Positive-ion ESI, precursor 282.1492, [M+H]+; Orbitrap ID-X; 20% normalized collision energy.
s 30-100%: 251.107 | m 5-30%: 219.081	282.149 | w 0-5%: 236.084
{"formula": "C18H19NO2", "precursor_ion": "C18H20NO2+", "fragments": "251.107 C17H15O2+; 219.081 C16H11O+", "rdbe": "10", "class": "Alkaloids and derivatives / Aporphines", "name": "(-)-Lirinidine", "smiles": "COc1cc2c3c(c1O)-c1ccccc1CC3N(C)CC2", "reported_from": "Liriodendron tulipifera, Annona purpurea and 2 more"}
